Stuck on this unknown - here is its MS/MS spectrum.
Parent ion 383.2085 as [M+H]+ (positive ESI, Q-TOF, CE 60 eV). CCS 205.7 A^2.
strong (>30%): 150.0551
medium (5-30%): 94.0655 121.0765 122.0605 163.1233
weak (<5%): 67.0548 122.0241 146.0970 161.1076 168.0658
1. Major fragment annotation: 163.1233 C10H15N2+; 150.0551 C8H8NO2+; 122.0605 C7H8NO+; 121.0765 C7H9N2+; 94.0655 C6H8N+
2. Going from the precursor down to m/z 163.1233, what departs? C11H12N2O3
3. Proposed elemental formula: C21H26N4O3
4. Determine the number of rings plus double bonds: 11
5. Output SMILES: CC(NC(=O)c1coc(C2CCC2)n1)C(=O)Nc1cccc(N2CCCC2)c1
